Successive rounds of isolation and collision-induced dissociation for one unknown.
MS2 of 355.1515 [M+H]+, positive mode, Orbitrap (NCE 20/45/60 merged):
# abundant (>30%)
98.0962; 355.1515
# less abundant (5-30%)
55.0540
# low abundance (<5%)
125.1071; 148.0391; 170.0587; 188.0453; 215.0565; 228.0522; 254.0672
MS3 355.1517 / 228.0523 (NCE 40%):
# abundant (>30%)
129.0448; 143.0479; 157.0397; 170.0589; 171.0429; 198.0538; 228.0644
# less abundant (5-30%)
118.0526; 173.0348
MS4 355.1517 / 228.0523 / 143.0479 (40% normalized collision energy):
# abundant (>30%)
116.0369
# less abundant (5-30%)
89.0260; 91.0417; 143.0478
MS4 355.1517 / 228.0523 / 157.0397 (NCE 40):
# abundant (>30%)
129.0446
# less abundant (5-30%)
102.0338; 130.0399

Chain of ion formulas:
C17H19N6O3+, minus C7H13NO gives C10H6N5O2+
Question: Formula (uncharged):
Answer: C17H18N6O3
Question: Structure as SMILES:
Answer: CC1CCCN(c2nc3nonc3nc2Nc2ccc3c(c2)OCO3)C1
Question: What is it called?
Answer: N-(1,3-benzodioxol-5-yl)-6-(3-methylpiperidin-1-yl)[1,2,5]oxadiazolo[3,4-b]pyrazin-5-amine
